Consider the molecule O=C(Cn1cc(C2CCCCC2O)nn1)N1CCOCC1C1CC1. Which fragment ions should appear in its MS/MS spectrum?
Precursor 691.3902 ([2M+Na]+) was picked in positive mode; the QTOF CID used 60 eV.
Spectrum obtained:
357.1909; I=100 [C17H26N4NaO3+]
329.1838; I=20
161.0818; I=2 [C8H9N4+]
Ion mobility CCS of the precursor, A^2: 258.4
